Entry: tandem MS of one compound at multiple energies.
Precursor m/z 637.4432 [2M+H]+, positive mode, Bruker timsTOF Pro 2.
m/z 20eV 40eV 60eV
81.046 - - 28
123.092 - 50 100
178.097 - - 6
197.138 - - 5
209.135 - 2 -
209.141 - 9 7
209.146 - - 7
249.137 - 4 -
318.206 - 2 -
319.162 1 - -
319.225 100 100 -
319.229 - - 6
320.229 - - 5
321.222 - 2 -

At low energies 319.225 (C16H27N6O+) dominates the spectrum; 123.092 (C7H11N2+) does so at high energies.
formula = C16H26N6O
smiles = CC(C)n1cncc1CN1CCCC(O)(Cc2nncn2C)C1
